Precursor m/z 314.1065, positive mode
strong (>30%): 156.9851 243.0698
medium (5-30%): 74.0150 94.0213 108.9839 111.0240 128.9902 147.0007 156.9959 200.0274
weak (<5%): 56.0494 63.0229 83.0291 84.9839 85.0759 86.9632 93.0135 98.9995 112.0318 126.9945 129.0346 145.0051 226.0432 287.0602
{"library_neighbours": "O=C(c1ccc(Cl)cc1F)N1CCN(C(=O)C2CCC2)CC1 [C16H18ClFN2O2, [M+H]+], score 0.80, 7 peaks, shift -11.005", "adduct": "[M+H]+", "formula": "C14H17ClFN3O2", "precursor_ion": "C14H18ClFN3O2+", "fragments": "243.0698 C11H13ClFN2O+; 200.0274 C9H8ClFNO+; 156.9851 C7H3ClFO+; 128.9902 C6H3ClF+; 108.9839 C6H2Cl+; 94.0213 C6H3F+; 93.0135 C6H2F+", "rdbe": "7", "groups": "amide; urea; benzene ring; piperazine; aryl fluoride; aryl chloride", "smiles": "CCNC(=O)N1CCN(C(=O)c2cc(Cl)ccc2F)CC1", "instrument": "Orbitrap ID-X, MSn scans merged into one pseudo-MS2", "collision_energy": "NCE 15/20/40/60 merged"}
